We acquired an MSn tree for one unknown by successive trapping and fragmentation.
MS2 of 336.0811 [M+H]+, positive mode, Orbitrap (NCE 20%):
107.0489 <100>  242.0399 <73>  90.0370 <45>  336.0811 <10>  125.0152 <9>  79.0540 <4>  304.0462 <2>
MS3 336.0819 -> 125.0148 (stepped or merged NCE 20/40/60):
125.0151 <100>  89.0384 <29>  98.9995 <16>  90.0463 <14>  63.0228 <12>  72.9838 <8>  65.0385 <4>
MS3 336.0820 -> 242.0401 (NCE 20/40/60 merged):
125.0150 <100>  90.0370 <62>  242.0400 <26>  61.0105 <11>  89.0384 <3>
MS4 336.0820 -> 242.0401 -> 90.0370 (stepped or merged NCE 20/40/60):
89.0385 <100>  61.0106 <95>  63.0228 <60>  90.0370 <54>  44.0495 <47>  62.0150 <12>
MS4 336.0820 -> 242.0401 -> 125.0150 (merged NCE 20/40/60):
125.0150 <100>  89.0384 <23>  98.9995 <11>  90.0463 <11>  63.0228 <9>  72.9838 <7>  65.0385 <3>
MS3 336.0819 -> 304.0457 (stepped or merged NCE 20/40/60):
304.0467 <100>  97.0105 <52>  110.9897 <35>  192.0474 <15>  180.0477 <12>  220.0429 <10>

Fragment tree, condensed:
C17H19ClNO2S+ -(C10H13NO2S)-> C7H6Cl+
C17H19ClNO2S+ -(C6H6O)-> C11H13ClNOS+ -(C8H5ClO)-> C3H8NS+
C17H19ClNO2S+ -(C6H6O)-> C11H13ClNOS+ -(C4H7NOS)-> C7H6Cl+
{"formula": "C17H18ClNO2S", "smiles": "O=C(Cc1ccccc1Cl)N1CCSC(c2ccco2)CC1"}
